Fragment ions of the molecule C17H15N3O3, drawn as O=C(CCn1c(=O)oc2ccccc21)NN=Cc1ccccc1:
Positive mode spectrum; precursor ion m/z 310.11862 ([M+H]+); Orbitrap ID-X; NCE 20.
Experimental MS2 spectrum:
310.11766/10 190.04966/100 175.08648/14 148.03905/40 55.01778/3
